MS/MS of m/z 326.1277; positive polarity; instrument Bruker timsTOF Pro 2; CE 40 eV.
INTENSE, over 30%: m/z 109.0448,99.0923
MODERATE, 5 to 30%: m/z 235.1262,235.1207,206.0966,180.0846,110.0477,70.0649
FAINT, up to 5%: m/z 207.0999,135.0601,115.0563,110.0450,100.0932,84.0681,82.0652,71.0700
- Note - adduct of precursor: [M+Na]+
- Formula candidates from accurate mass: C16H18FN3O2 (+0.6 ppm), C9H18FN9S (-1.7 ppm), C10H20F3N3O4 (-7.0 ppm); 28 CHNOPSFCl formulas within 10 ppm
- From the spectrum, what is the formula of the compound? C16H18FN3O2
- Which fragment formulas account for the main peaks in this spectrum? 235.1262 C13H16FN2O+, 109.0448 C7H6F+, 99.0923 C5H11N2+, 84.0681 C4H8N2+, 70.0649 C4H8N+
- Resolved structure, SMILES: O=C(Cc1ccccc1F)N1CCN(Cc2ccon2)CC1
- What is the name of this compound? 2-(2-fluorophenyl)-1-{4-[(1,2-oxazol-3-yl)methyl]piperazin-1-yl}ethan-1-one
